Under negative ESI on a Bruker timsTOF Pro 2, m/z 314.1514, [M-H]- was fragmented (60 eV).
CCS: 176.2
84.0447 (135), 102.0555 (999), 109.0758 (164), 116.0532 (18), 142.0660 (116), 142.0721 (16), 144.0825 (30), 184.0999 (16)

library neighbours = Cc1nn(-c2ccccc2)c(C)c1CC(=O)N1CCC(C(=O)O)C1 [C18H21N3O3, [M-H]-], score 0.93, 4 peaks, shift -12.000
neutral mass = 315.1583
formula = C17H21N3O3
precursor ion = C17H20N3O3-
fragments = 142.0660 C10H8N-, 109.0758 C6H9N2-, 102.0555 C4H8NO2-, 84.0447 C4H6NO-
smiles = O=C(Cc1c(C)nn(-c2ccccc2)c1C)NCCCC(=O)O
